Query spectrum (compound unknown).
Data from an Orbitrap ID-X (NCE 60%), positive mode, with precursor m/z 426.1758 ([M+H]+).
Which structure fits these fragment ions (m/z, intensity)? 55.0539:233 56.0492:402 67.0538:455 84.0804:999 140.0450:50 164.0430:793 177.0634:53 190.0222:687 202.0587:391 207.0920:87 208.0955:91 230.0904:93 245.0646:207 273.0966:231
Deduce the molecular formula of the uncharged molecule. C19H22F3N5O3
Write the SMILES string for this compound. COc1cc(NC(=O)N2CCC(Nc3cc(C(F)(F)F)ncn3)CC2)ccc1OC
